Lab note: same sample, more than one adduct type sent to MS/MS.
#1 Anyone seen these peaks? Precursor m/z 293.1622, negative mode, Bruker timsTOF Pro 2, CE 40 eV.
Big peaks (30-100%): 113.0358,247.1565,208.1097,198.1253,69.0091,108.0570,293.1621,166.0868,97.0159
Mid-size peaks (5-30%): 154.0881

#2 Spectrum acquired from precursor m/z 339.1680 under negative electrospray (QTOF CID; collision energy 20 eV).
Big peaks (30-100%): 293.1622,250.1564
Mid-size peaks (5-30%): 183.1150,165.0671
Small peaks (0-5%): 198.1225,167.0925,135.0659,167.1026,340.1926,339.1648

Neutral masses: 294.1695 from 293.1622 as [M-H]-, 294.1698 from 339.1680 as [M+HCOO]-.
Formula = C14H22N4O3
Fragments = from the [M+HCOO]- precursor, 293.1622 C14H21N4O3-; 250.1564 C13H20N3O2-; 183.1150 C9H15N2O2-; 165.0671 C8H9N2O2-
Smiles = n1conc1C(C)CNC(=O)C1CC(=O)N(CC(C)C)C1
